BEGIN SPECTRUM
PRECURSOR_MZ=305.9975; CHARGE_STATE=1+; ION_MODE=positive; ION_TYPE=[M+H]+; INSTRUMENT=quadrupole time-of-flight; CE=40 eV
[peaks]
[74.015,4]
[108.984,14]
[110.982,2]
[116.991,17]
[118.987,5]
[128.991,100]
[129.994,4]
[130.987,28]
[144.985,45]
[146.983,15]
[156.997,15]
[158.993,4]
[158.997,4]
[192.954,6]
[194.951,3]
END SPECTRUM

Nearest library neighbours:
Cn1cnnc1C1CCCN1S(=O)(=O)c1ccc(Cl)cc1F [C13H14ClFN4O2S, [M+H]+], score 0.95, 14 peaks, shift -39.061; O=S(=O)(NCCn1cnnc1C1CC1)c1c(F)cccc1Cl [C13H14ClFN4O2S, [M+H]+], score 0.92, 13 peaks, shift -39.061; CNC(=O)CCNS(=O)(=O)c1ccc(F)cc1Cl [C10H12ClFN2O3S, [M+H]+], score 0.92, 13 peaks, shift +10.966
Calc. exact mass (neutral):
304.9900
Suggest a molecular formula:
C9H8ClF4NO2S
Note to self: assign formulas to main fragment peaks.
192.954 C6H3ClFO2S+; 108.984 C6H2Cl+; 74.015 C6H2+
Proposed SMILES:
O=S(=O)(NCCC(F)(F)F)c1c(F)cccc1Cl
Record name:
2-chloro-6-fluoro-N-(3,3,3-trifluoropropyl)benzene-1-sulfonamide
